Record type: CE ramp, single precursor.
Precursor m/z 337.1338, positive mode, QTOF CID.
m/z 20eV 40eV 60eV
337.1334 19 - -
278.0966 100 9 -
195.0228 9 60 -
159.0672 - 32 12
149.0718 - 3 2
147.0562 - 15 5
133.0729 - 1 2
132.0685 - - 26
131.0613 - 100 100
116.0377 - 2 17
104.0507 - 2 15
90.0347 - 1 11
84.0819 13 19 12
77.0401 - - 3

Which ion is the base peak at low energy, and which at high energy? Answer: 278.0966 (C13H16N3O2S+) and 131.0613 (C8H7N2+), respectively.
ADDUCT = [M+H]+
FRAGMENTS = 278.0966 C13H16N3O2S+; 195.0228 C8H7N2O2S+; 132.0685 C8H8N2+; 131.0613 C8H7N2+; 116.0377 C7H4N2+; 90.0347 C6H4N+; 84.0819 C5H10N+
FORMULA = C15H20N4O3S
NAME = N-methyl-1-[(1-methyl-1H-1,3-benzodiazol-5-yl)sulfonyl]piperidine-2-carboxamide
SMILES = CNC(=O)C1CCCCN1S(=O)(=O)c1ccc2c(c1)ncn2C
